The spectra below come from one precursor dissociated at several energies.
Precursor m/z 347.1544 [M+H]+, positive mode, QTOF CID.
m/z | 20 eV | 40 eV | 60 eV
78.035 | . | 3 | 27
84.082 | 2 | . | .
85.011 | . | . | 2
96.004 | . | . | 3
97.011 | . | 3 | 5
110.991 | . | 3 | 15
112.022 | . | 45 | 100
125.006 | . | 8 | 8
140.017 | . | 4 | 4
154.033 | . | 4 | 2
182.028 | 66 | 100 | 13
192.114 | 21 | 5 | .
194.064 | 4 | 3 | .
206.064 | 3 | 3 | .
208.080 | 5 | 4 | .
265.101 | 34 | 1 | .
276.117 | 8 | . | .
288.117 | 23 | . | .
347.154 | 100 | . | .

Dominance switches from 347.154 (C17H23N4O2S+) to 112.022 (C5H6NS+) across the collision energy range.
1. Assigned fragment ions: 288.117 C15H18N3OS+, 265.101 C13H17N2O2S+, 192.114 C10H14N3O+, 182.028 C8H8NO2S+, 112.022 C5H6NS+, 110.991 C5H3OS+, 78.035 C5H4N+
2. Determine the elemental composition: C17H22N4O2S
3. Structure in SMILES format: CC(=O)NCc1ccc(C(=O)N2CCCC(n3cc(C)cn3)C2)s1
4. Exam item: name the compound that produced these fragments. N-({5-[3-(4-methyl-1H-pyrazol-1-yl)piperidine-1-carbonyl]thiophen-2-yl}methyl)acetamide
